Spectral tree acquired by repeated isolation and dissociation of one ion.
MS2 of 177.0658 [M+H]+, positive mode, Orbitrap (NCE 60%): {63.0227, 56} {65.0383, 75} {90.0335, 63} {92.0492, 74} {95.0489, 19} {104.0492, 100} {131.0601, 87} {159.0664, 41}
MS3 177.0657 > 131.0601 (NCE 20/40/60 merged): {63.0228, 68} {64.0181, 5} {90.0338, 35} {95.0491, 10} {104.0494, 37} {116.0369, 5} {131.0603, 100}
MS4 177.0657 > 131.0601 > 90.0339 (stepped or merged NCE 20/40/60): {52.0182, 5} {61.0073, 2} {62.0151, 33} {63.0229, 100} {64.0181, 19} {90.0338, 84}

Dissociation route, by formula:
C9H9N2O2+ -(CH2O2)-> C8H7N2+ -(C2H3N)-> C6H4N+
{"formula": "C9H8N2O2", "smiles": "Cn1cnc2cccc(C(=O)O)c21"}
